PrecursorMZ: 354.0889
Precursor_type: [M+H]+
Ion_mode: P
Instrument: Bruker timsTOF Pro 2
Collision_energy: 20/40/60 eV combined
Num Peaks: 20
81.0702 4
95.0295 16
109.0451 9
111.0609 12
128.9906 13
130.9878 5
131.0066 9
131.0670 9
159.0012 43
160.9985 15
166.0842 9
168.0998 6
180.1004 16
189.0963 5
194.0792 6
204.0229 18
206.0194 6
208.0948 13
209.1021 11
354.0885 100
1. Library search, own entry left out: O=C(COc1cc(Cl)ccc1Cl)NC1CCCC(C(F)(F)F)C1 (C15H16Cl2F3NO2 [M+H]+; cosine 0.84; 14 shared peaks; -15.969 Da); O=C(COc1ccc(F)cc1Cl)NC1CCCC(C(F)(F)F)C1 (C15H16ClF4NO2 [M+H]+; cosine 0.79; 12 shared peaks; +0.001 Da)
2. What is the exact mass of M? 353.0806
3. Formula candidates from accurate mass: C14H17ClN5O2P (+2.2 ppm), C15H16ClF4NO2 (+3.0 ppm), C8H18F3N5O3S2 (+3.7 ppm), C14H21Cl2NO5 (+5.5 ppm), C21H14ClF2N (+9.5 ppm); 106 CHNOPSFCl formulas within 10 ppm
4. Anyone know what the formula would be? C15H16ClF4NO2
5. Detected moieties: amide, benzene ring, trifluoromethyl, aryl fluoride, aryl chloride
6. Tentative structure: C1CCCC(NC(=O)COc2ccc(F)cc2Cl)C1C(F)(F)F
